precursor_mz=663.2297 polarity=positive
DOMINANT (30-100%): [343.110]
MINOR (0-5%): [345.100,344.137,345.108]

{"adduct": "[2M+Na]+", "formula": "C16H20N2O3S", "instrument": "Bruker timsTOF Pro 2", "collision_energy": "40 eV", "ccs": "249.0"}
